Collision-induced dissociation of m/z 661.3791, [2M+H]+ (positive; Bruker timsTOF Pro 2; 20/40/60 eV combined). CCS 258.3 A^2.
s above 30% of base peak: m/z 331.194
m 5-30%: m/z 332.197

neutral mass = 330.1856
formula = C18H23FN4O
